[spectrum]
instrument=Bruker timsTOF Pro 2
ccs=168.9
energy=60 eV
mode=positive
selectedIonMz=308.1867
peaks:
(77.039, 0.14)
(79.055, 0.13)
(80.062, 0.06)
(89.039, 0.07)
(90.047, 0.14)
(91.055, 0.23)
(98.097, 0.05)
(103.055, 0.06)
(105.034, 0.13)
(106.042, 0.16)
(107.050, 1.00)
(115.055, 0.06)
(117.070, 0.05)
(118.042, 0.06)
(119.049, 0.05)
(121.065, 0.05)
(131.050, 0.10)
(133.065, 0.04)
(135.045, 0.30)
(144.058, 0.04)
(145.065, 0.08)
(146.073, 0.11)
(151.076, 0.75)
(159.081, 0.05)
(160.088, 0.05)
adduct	[M+H]+
candidate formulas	C18H21N5 (-0.9 ppm), C17H25NO4 (+3.5 ppm), C12H26ClN5O2 (+6.3 ppm); 16 CHNOPSFCl formulas within 10 ppm
formula	C17H25NO4
fragments	151.076 C9H11O2+; 135.045 C8H7O2+; 107.050 C7H7O+; 106.042 C7H6O+; 91.055 C7H7+
groups	carboxylic acid, methoxy, tertiary amine, benzene ring, piperidine
smiles	COc1ccc(CCC2CCCCN2CC(=O)O)cc1OC
